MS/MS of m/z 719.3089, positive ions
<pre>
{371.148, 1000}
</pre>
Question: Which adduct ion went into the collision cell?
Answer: [2M+Na]+
Question: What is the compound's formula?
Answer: C20H20N4O2
Question: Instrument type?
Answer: Bruker timsTOF Pro 2
Question: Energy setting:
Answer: 40 eV
Question: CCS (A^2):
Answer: 279.1
